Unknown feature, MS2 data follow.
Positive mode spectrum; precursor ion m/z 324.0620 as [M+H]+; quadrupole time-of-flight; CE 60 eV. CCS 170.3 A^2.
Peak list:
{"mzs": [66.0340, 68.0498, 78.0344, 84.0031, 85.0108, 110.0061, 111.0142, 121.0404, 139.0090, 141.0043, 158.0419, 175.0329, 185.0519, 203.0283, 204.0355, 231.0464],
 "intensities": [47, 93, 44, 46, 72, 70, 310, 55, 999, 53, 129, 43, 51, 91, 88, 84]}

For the [M+H]+ case the neutral comes to 324.0620 - 1.0073 = 323.0547 Da.
Tolerance 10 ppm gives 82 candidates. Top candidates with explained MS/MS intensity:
C15H15FNO2PS +0.6 ppm, 100%
C14H11F2N3O2S +2.2 ppm, 100%
C14H14FN3OS2 -4.7 ppm, 100%
C9H12ClF2N7S +4.9 ppm, 100%
No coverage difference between C14H11F2N3O2S and C14H14FN3OS2 was observed; formula = C14H11F2N3O2S (+2.2 ppm, RDBE 10).
Fragments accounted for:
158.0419 C7H6F2NO+, loss of C7H6N2OS
78.0344 C5H4N+, loss of C9H8F2N2O2S
68.0498 C4H6N+, loss of C10H6F2N2O2S
66.0340 C4H4N+, loss of C10H8F2N2O2S
Substructure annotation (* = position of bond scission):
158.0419 *c1ccc(OCC(F)F)cn1
78.0344 *c1ccc(*)nc1
The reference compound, Cc1csc2nc(-c3ccc(OCC(F)F)cn3)[nH]c(=O)c12, has the formula C14H11F2N3O2S.
Isomers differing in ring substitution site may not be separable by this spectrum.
